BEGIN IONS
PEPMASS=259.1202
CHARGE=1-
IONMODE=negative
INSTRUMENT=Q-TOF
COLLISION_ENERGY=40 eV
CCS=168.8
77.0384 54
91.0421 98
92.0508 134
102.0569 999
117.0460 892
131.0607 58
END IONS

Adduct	[M-H]-
Neutral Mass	260.1273
Precursor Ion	C13H15N4O2-
Fragments	102.0569 C4H8NO2-, 77.0384 C6H5-
Formula	C13H16N4O2
Rdbe	8
Groups	carboxylic acid; tertiary amine; benzene ring
Smiles	CC(C(=O)O)N(C)Cc1cnn(-c2ccccc2)n1
